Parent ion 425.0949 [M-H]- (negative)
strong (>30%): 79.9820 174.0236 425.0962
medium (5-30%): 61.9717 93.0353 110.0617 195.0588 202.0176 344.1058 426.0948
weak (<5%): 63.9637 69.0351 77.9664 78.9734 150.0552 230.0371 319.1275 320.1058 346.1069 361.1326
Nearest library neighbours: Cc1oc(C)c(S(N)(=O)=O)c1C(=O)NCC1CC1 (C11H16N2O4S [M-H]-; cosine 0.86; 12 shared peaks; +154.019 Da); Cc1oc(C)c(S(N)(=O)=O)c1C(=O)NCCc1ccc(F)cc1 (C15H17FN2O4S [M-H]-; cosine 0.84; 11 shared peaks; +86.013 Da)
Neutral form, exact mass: 426.1016
What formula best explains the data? C19H23ClN2O5S
SMILES: Cc1oc(C)c(S(N)(=O)=O)c1C(=O)NCC1(c2cccc(Cl)c2)CCOCC1
Instrument: Bruker timsTOF Pro 2
CE: 40 eV
Collision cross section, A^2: 195.2
